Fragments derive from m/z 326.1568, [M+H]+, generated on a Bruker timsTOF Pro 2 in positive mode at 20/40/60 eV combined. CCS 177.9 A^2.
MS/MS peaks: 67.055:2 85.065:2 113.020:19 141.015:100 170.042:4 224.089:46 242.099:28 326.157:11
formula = C17H21F2NO3
groups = amide, benzene ring, piperidine, aryl fluoride
smiles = O=C(c1cccc(F)c1F)N1CCC(OC2CCOCC2)CC1
